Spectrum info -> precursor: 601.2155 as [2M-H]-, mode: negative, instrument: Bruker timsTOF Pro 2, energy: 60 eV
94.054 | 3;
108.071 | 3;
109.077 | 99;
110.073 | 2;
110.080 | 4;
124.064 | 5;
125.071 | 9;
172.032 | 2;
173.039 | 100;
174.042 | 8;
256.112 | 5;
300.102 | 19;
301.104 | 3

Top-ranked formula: C12H19N3O4S
Which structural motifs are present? carboxylic acid; sulfonamide; pyrrolidine; imidazole
Which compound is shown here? rac-(2R,5R)-5-methyl-1-{[2-(propan-2-yl)-1H-imidazol-4-yl]sulfonyl}pyrrolidine-2-carboxylic acid
Candidate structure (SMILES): CC(C)c1nc(S(=O)(=O)N2C(C)CCC2C(=O)O)c[nH]1
